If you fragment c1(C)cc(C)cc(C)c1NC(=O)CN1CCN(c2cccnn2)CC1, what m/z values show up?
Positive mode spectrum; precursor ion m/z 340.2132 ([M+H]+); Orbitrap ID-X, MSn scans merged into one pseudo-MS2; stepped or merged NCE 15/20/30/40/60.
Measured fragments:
#mass/charge,Relative
42.034,0.023
52.018,0.057
54.034,0.056
56.049,0.028
68.049,0.026
80.049,0.028
81.045,0.035
82.065,0.050
95.060,0.032
96.055,0.090
120.055,0.030
122.071,1.000
148.087,0.321
151.098,0.023
177.114,0.280
340.213,0.592
